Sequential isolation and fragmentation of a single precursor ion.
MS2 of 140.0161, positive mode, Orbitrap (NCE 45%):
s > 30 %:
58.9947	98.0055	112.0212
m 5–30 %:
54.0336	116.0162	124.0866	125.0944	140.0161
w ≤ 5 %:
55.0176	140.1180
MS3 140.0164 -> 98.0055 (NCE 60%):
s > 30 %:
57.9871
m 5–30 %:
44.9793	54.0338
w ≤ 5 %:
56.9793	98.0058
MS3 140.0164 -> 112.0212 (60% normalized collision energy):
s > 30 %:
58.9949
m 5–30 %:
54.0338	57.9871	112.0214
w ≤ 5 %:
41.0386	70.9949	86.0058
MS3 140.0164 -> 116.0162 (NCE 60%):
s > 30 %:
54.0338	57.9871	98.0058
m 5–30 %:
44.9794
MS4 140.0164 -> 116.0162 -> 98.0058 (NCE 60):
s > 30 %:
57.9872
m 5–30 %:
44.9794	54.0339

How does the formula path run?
C6H6NOS+ -(C2H2O)-> C4H4NS+
C6H6NOS+ -(CO)-> C5H6NS+
C6H6NOS+ -(C2)-> C4H6NOS+ -(H2O)-> C4H4NS+
{"adduct": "[M+H-H2O]+", "formula": "C6H7NO2S", "name": "3-(2-Thiazolyl)propionic acid", "smiles": "O=C(O)CCc1nccs1"}
